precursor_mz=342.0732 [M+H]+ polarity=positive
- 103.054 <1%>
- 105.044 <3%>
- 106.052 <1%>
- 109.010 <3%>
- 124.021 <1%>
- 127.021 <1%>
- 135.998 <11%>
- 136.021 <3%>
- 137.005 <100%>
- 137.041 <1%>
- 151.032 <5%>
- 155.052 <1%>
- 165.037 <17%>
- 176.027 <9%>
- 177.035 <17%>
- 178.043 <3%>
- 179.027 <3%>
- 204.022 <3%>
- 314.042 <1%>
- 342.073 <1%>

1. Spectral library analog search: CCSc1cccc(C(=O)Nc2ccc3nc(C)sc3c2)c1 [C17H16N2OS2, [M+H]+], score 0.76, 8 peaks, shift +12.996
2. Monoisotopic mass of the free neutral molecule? 341.0657
3. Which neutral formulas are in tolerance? C17H15N3OS2 (+0.8 ppm), C15H16ClNO6 (-2.0 ppm), C8H12F5N3O6 (+3.8 ppm), C10H19ClF3NO4S (-4.7 ppm); 48 CHNOPSFCl formulas within 5 ppm
4. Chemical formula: C17H15N3OS2
5. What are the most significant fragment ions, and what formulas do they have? 178.043 C8H8N3S+, 177.035 C8H7N3S+, 176.027 C8H6N3S+, 165.037 C9H9OS+, 137.005 C7H5OS+, 135.998 C7H4OS+, 109.010 C6H5S+
6. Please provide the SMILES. CCSc1ccc(C(=O)Nc2nc(-c3cccnc3)cs2)cc1
7. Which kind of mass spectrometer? Orbitrap ID-X
8. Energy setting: NCE 60%
